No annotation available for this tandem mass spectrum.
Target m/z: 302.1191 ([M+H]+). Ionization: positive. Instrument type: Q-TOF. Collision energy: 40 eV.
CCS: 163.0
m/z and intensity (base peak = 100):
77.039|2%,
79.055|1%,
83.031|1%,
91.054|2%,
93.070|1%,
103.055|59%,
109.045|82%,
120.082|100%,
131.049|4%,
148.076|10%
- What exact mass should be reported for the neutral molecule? 301.1114
- Which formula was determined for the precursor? C17H17FNO3+
- What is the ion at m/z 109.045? C7H6F+
- Composition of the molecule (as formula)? C17H16FNO3
- Identity: 3-[2-(2-fluorophenyl)acetamido]-2-phenylpropanoic acid
- Can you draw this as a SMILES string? O=C(Cc1ccccc1F)NCC(C(=O)O)c1ccccc1
